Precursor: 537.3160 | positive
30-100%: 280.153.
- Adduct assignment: [2M+Na]+
- What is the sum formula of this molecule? C13H23NO4
- Instrument: Bruker timsTOF Pro 2
- Collision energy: 60 eV
- CCS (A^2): 237.4
